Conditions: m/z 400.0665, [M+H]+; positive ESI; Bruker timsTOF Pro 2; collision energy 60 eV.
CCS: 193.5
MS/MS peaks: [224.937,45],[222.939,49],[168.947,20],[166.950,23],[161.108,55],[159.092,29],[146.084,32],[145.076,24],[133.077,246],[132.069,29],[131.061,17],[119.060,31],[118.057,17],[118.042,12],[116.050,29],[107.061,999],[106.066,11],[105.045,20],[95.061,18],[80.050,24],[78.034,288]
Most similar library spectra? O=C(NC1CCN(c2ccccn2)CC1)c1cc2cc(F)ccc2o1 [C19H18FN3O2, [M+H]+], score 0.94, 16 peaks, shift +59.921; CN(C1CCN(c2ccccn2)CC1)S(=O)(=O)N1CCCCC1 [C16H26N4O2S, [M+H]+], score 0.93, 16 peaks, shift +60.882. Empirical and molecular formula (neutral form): C19H18BrN3O2. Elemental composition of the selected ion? C19H19BrN3O2+. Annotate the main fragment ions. 222.939 C9H4BrO2+, 161.108 C10H13N2+, 133.077 C8H9N2+, 107.061 C6H7N2+, 78.034 C5H4N+. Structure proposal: O=C(NC1CCN(c2ccccn2)CC1)c1cc2cc(Br)ccc2o1.
